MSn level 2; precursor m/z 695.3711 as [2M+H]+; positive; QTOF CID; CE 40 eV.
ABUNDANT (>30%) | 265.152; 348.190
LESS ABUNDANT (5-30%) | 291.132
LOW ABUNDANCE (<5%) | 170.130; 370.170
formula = C16H24F3N3O2
precursor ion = C32H49F6N6O4+
fragments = 348.190 C16H25F3N3O2+; 291.132 C13H18F3N2O2+; 265.152 C12H20F3N2O+
smiles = O=C(NC1CC1)NC1CCN(C(=O)C2CCCC(C(F)(F)F)C2)C1
